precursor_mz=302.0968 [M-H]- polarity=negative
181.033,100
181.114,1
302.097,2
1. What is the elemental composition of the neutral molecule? C15H17N3O2S
2. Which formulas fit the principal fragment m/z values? 181.033 C9H9O2S-
3. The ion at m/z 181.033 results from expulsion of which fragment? C6H7N3
4. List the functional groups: sulfone; benzene ring
5. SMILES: c1c(S(=O)(=O)Cc2nc(C3CC3)n[nH]2)ccc2c1CCC2
6. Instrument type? Bruker timsTOF Pro 2
7. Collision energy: 20 eV
8. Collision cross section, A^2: 167.5
